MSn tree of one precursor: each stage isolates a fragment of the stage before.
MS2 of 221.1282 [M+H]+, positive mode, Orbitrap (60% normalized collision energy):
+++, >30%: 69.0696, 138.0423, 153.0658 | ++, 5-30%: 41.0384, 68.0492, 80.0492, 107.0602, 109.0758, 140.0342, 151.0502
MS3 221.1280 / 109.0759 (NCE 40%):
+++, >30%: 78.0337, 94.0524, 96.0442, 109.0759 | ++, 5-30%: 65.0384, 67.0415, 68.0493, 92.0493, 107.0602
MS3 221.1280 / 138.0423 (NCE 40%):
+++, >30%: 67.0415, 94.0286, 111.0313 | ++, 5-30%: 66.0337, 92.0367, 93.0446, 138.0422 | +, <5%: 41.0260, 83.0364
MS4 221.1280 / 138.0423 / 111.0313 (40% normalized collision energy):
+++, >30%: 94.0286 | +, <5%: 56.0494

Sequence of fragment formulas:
C12H17N2O2+, minus C6H8O2 gives C6H9N2+
C12H17N2O2+, minus C6H11 gives C6H6N2O2+, minus CHN gives C5H5NO2+
FORMULA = C12H16N2O2
SMILES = CN(c1cc(C(=O)O)ccn1)C1CCCC1
